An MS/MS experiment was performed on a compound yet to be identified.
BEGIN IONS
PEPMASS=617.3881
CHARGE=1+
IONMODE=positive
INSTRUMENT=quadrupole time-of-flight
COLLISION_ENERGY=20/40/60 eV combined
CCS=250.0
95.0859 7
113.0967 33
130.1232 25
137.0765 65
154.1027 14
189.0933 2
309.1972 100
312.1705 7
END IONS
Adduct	[2M+H]+
Formula	C17H25FN2O2
Smiles	Cc1cc(CNC(=O)NC(C)C2CCOCC2)cc(C)c1F
